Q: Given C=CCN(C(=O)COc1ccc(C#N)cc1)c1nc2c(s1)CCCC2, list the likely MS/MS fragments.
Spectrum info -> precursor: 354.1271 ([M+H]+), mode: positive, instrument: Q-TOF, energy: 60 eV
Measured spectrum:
dominant [30-100%]: 102.035 / 126.028 / 140.049 / 166.067 / 167.066 / 181.044
intermediate [5-30%]: 154.058 / 193.081
